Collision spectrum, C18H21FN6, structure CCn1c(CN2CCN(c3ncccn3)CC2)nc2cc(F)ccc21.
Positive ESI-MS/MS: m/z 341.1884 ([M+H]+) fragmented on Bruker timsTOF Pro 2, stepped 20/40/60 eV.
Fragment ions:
122.0723|427 <C6H8N3+>;
148.0879|771 <C8H10N3+>;
162.0907|88 <C8H10N4+>;
177.0830|332 <C10H10FN2+>;
177.1144|1000 <C9H13N4+>;
341.1890|632 <C18H22FN6+>
